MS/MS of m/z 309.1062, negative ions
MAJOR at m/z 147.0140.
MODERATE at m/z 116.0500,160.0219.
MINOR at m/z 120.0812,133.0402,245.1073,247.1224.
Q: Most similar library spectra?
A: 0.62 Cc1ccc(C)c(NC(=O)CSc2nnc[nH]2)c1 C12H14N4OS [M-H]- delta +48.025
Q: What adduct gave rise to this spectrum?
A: [M-H]-
Q: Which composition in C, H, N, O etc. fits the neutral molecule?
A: C18H18N2OS
Q: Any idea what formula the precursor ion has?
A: C18H17N2OS-
Q: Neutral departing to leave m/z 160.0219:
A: C9H11NO
Q: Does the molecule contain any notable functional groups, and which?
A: amide, thioether, benzene ring, indole
Q: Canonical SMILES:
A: Cc1cc(C)cc(NC(=O)CSc2c[nH]c3ccccc23)c1
Q: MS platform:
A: Orbitrap ID-X
Q: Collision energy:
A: NCE 60
